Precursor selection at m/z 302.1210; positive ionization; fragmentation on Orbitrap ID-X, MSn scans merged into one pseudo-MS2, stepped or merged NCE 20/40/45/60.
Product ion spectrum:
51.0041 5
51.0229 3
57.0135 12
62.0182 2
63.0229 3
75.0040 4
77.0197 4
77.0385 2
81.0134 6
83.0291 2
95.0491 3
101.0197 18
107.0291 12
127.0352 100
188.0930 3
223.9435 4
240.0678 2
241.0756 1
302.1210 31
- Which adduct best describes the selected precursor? [M+H]+
- Which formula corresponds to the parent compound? C15H13F2N5
- Output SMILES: Fc1cccc(F)c1CNc1ncnc2c1ncn2C1CC1
